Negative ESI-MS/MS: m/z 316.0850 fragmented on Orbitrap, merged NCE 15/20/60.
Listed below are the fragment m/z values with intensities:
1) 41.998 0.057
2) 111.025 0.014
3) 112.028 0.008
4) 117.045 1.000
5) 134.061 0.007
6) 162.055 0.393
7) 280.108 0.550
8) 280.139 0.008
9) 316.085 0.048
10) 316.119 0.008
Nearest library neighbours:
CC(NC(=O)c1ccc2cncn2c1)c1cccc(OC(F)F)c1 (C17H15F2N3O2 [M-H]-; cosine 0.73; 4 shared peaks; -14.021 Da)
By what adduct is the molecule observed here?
[M+Cl]-
State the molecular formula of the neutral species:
C16H15N3O2
Neutral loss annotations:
ClH (hydrogen chloride) to 280.108
Diagnostic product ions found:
41.998 = cyanate
Assigned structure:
N#Cc1ccc(NC(=O)NCC(O)c2ccccc2)cc1
